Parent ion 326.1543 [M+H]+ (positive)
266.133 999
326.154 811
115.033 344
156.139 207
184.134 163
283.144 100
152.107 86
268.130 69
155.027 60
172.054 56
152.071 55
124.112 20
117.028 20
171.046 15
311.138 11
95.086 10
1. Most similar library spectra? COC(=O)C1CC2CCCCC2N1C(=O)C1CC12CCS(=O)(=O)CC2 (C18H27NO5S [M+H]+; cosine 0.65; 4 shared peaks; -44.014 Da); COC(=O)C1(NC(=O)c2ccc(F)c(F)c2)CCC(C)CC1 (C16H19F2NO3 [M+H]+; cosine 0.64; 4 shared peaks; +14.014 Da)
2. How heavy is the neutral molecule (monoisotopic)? 325.1460
3. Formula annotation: C15H23N3O3S
4. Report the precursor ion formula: C15H24N3O3S+
5. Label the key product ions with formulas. 266.133 C13H20N3OS+; 184.134 C10H18NO2+; 156.139 C9H18NO+; 152.107 C9H14NO+; 115.033 C4H7N2S+
6. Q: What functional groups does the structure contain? ester; amide; methoxy; secondary amine; thiazole
7. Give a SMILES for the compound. COC(=O)C1(NCC(=O)Nc2nc(C)cs2)CCC(C)CC1
8. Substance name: methyl 4-methyl-1-({[(4-methyl-1,3-thiazol-2-yl)carbamoyl]methyl}amino)cyclohexane-1-carboxylate
9. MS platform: Bruker timsTOF Pro 2
10. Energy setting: 20 eV
11. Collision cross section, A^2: 179.2
